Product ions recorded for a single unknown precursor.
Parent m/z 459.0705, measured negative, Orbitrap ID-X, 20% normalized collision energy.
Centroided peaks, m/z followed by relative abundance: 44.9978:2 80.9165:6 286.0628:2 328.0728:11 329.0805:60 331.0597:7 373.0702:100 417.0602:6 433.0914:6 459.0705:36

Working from [M-H]-: M = 459.0705 + 1.0073 = 460.0778 Da.
Considering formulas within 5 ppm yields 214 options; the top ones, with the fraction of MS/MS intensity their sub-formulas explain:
C15H18Cl2N8O5 +0.1 ppm, 94%
C18H13FN6O8 -0.2 ppm, 94%
C25H16O9 -3.6 ppm, 94%
Equal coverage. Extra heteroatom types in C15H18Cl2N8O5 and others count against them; C25H16O9 stands (-3.6 ppm, RDBE 18).
My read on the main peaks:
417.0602 C23H13O8-, loss of ketene (C2H2O)
373.0702 C22H13O6-, loss of C3H2O3
331.0597 C20H11O5-, loss of C5H4O4
329.0805 C21H13O4-, loss of C4H2O5
328.0728 C21H12O4-, loss of C4H3O5
The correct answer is 6-Carboxyfluorescein diacetate, C25H16O9, SMILES CC(=O)Oc1ccc2c(c1)Oc1cc(OC(C)=O)ccc1C21OC(=O)c2ccc(C(=O)O)cc21.
